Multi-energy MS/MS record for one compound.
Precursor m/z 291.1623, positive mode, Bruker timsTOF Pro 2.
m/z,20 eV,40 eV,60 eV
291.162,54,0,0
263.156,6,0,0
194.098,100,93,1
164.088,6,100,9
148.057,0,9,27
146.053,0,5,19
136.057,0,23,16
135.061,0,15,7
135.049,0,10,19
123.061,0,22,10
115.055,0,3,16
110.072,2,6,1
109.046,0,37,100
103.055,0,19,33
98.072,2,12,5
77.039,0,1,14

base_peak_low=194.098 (C11H13FNO+); base_peak_high=109.046 (C7H6F+)
adduct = [M+H]+
fragments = 194.098 C11H13FNO+, 164.088 C10H11FN+, 148.057 C9H7FN+, 146.053 C10H7F+, 136.057 C8H7FN+, 135.061 C9H8F+, 135.049 C8H6FN+, 123.061 C8H8F+
formula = C15H19FN4O
name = 4-[(1-ethyl-1H-1,2,3-triazol-5-yl)methyl]-2-(3-fluorophenyl)morpholine
smiles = CCn1nncc1CN1CCOC(c2cccc(F)c2)C1
